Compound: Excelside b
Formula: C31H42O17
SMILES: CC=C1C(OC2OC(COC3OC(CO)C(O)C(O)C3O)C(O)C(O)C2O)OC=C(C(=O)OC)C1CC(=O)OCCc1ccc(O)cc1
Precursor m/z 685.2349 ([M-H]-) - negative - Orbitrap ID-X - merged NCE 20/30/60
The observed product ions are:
<peaks>
361.128,43
291.086,100
259.096,36
179.056,10
139.003,13
127.040,22
111.008,22
101.024,66
89.024,11
68.998,30
67.019,13
59.013,13
</peaks>
